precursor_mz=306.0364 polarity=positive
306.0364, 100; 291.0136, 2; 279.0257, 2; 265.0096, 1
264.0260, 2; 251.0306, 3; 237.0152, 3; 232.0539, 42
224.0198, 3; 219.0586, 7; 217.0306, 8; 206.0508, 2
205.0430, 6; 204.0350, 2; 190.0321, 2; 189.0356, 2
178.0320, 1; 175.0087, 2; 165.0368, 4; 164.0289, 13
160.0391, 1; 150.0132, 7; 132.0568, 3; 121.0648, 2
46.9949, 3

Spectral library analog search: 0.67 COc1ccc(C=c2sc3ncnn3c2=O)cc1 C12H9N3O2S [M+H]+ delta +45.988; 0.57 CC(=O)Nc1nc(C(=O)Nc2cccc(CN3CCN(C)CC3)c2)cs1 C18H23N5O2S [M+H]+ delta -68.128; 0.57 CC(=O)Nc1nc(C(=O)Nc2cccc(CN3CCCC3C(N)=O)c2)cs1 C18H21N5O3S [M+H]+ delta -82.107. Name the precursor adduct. [M+H]+. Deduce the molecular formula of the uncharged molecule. C13H11N3O2S2. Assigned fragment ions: 251.0306 C11H11N2OS2+, 232.0539 C11H10N3OS+, 219.0586 C11H11N2OS+, 205.0430 C10H9N2OS+. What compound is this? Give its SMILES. c1cc(-c2csc(N3C(=O)CNC3=S)n2)ccc1OC. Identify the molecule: 3-[4-(4-methoxyphenyl)-1,3-thiazol-2-yl]-2-thioxoimidazolidin-4-one. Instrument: Orbitrap ID-X. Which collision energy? stepped or merged NCE 20/45/60.
